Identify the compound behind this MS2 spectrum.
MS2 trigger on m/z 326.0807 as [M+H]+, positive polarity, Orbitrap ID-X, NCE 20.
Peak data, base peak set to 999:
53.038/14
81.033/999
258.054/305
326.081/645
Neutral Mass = 325.0730
Fragments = 258.054 C12H9ClN5+, 81.033 C5H5O+
Formula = C16H12ClN5O
Groups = benzene ring; furan; pyrazole; pyrimidine; aryl chloride
Smiles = Clc1ccccc1-n1ncc2c(NCc3ccco3)ncnc21
